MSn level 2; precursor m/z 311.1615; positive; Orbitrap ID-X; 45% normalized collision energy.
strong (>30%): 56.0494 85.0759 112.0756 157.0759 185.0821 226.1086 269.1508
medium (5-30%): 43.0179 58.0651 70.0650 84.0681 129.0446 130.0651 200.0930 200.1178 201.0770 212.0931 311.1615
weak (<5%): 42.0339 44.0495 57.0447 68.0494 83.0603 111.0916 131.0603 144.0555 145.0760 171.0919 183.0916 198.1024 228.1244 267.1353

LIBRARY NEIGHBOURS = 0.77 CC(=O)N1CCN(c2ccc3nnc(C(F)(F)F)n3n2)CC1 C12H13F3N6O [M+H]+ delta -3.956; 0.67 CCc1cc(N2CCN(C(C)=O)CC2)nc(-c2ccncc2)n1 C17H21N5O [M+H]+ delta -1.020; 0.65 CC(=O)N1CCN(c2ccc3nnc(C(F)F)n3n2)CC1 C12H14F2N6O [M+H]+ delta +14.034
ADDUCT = [M+H]+
FORMULA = C16H18N6O
NEUTRAL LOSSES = C2H2O (ketene) to 269.1508
RDBE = 11
SMILES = CC(=O)N1CCN(c2nn3c(C)nnc3c3ccccc23)CC1
NAME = 1-(4-{3-methyl-[1,2,4]triazolo[3,4-a]phthalazin-6-yl}piperazin-1-yl)ethan-1-one
